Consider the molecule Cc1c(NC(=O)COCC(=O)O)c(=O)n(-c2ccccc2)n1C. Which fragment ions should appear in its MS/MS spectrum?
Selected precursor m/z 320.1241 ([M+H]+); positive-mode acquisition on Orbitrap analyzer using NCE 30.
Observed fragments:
m/z 56.0494/7; 83.0602/9; 104.0493/5; 125.0708/2; 127.0500/3; 132.0442/2; 141.0657/7; 159.0915/3; 187.0864/3; 202.0973/28; 204.1130/25; 214.0974/6; 216.1131/79; 226.0975/3; 244.1079/100; 274.1185/32; 302.1135/14; 320.1239/31.
